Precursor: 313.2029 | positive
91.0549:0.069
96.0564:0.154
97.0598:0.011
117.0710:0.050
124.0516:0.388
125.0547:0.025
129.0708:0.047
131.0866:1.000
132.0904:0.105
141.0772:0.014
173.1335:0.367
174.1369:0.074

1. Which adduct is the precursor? [M+H]+
2. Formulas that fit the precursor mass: C18H24N4O (+2.0 ppm), C8H25FN10S (-3.9 ppm), C13H24F4N4 (+6.1 ppm), C15H30F2O2S (+6.9 ppm), C13H30FN2O3P (-7.0 ppm); 20 CHNOPSFCl formulas within 10 ppm
3. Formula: C18H24N4O
4. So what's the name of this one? N-[(1R)-7-(propan-2-yl)-1,2,3,4-tetrahydronaphthalen-1-yl]-3-(4H-1,2,4-triazol-3-yl)propanamide
5. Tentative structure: CC(C)c1ccc2c(c1)C(NC(=O)CCc1nnc[nH]1)CCC2
6. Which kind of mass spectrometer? Bruker timsTOF Pro 2
7. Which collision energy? 40 eV
8. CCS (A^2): 187.0
